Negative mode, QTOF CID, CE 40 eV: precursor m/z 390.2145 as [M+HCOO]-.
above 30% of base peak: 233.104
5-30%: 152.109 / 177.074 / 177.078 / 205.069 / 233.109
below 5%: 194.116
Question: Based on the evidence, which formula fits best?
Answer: C18H27N5O2
Question: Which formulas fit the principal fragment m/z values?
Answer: 233.104 C11H13N4O2-; 177.078 C8H9N4O-; 152.109 C9H14NO-
Question: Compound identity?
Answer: 1-cyclohexyl-N-{[2-(dimethylamino)pyrimidin-4-yl]methyl}-5-oxopyrrolidine-3-carboxamide
Question: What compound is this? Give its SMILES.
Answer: CN(C)c1nccc(CNC(=O)C2CC(=O)N(C3CCCCC3)C2)n1
